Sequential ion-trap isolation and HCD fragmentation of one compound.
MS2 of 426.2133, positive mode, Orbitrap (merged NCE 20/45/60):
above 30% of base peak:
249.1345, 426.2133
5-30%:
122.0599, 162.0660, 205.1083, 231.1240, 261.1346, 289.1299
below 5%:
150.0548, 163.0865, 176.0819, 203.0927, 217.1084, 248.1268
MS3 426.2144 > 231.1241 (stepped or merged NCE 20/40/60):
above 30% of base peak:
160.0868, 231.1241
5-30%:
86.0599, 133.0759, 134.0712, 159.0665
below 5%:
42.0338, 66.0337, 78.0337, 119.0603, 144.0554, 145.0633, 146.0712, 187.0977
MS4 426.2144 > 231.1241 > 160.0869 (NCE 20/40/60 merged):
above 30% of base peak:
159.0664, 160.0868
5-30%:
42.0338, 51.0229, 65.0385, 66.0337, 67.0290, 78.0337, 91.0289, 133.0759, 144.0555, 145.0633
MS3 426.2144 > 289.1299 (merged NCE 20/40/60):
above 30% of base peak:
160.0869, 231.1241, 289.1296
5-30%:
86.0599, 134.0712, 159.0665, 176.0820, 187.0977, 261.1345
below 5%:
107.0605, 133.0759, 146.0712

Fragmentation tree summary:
C22H28N5O4+ -(C10H13NO3)-> C12H15N4O+ -(C3H5NO)-> C9H10N3+
C22H28N5O4+ -(C8H11NO)-> C14H17N4O3+
adduct: [M+H]+
formula: C22H27N5O4
smiles: CCOc1ccc(NC(=O)Cn2c(N3CCOCC3)nc3cc(C)n(C)c3c2=O)cc1
name: 2-[5,6-DIMETHYL-2-(MORPHOLIN-4-YL)-4-OXO-3H,4H,5H-PYRROLO[3,2-D]PYRIMIDIN-3-YL]-N-(4-ETHOXYPHENYL)ACETAMIDE
